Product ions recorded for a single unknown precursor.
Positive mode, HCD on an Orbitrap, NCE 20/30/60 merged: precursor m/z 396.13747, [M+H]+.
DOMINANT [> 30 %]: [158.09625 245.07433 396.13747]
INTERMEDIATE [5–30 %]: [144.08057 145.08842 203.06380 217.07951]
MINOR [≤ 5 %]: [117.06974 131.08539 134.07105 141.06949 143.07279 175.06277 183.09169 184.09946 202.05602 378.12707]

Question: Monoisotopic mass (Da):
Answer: 395.1304
Question: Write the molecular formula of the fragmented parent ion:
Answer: C21H22N3O3S+
Question: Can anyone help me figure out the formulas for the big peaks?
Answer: 245.07433 C13H13N2OS+, 217.07951 C12H13N2S+, 203.06380 C11H11N2S+, 175.06277 C10H9NO2+, 143.07279 C10H9N+
Question: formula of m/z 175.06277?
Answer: C10H9NO2+
Question: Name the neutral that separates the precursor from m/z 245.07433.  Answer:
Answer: C8H9NO2
Question: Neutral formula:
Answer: C21H21N3O3S
Question: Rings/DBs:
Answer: 13
Question: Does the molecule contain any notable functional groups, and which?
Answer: amide, thioether, benzene ring, imidazole
Question: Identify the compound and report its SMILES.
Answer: Cc1cccc(-n2ccnc2SCC(=O)Nc2ccc3c(c2)OCCO3)c1C
